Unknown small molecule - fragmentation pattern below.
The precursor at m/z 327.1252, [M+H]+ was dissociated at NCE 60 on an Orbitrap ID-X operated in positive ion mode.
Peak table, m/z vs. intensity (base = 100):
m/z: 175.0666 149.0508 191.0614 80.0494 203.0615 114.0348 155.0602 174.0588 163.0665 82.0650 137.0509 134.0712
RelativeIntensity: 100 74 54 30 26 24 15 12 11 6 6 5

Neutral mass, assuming [M+H]+: 327.1252 - 1.0073 = 326.1179 Da.
How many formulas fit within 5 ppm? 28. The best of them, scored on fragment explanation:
C17H15FN4O2 +0.1 ppm, 100%
C8H17F2N8O2P -0.3 ppm, 80%
C14H16F2N4O3 -3.4 ppm, 100%
C10H12F2N10O +4.8 ppm, 100%
Coverage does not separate C17H15FN4O2 from C14H16F2N4O3; the formula is C17H15FN4O2 (+0.1 ppm, RDBE 12).
Peak-by-peak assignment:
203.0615 C11H8FN2O+, loss of C6H8N2O
191.0614 C10H8FN2O+, loss of C7H8N2O
175.0666 C10H8FN2+, loss of C7H8N2O2
149.0508 C8H6FN2+, loss of C9H10N2O2
80.0494 C5H6N+, loss of C12H10FN3O2
Assign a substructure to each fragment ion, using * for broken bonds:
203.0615 *CCc1nc2ccc(F)cn2c(=O)c1C*
80.0494 *Cn1cccc1
With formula C17H15FN4O2, the structure that explains the spectrum is c12nc3ccc(F)cn3c(=O)c1CN(C(=O)Cn1cccc1)CC2.
